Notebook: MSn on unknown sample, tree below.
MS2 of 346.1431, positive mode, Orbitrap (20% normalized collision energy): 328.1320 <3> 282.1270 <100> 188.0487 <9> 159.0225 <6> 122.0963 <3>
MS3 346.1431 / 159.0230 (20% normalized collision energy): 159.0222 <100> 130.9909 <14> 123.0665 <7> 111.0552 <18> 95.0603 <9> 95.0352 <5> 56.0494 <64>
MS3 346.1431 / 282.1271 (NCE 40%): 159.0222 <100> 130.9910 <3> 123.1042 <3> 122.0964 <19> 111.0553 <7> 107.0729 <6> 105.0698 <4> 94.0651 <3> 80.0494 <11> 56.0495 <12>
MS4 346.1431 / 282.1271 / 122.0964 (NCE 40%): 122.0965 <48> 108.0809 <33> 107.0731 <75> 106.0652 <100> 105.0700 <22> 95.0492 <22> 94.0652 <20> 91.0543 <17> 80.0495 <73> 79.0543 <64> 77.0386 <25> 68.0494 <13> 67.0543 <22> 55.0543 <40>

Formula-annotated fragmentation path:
C14H24N3O5S+, minus CH4O3 gives C13H20N3O2S+, minus C5H8N2O2S gives C8H12N+
ADDUCT	[M+H]+
FORMULA	C14H23N3O5S
SMILES	CCn1cc(S(=O)(=O)N2CCC(O)(C(C)(C)C(=O)O)CC2)cn1
NAME	2-{1-[(1-ethyl-1H-pyrazol-4-yl)sulfonyl]-4-hydroxypiperidin-4-yl}-2-methylpropanoic acid
